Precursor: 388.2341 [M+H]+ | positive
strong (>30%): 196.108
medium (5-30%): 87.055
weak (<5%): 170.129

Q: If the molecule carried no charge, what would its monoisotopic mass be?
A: 387.2270
Q: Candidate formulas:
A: C20H29N5O3 (-0.6 ppm), C16H33F3N3O2P (+1.5 ppm), C15H32F3N5OS (-3.0 ppm), C17H35F2NO4S (+3.5 ppm); 23 CHNOPSFCl formulas within 5 ppm
Q: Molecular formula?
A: C20H29N5O3
Q: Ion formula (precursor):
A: C20H30N5O3+
Q: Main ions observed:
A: 196.108 C9H14N3O2+; 87.055 C3H7N2O+
Q: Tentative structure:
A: CC(C)(C)NC(=O)c1cccc(NC(=O)N2CCC(N3CCNC3=O)CC2)c1
Q: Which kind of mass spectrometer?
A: Orbitrap ID-X
Q: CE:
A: NCE 30%
